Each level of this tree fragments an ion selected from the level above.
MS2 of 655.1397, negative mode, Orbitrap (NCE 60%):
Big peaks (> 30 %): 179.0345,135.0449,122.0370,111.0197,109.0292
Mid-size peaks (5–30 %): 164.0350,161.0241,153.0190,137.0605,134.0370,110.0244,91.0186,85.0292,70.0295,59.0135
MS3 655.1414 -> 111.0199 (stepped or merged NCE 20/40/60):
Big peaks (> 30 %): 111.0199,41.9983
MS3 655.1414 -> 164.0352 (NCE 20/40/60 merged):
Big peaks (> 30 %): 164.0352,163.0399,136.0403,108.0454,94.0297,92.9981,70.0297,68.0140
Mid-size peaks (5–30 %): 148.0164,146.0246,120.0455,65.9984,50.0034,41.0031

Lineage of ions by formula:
C30H27N2O15- -(C26H24O13)-> C4H3N2O2-
1. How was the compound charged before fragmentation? [M-H]-
2. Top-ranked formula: C30H28N2O15
3. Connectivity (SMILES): c1(O)ccc(C(=O)OCC2OC(n3ccc(=O)[nH]c3=O)C(OC(C)=O)C2OC(=O)c2c(C)cc(O)cc2OC)cc1OC(=C)C(=O)O
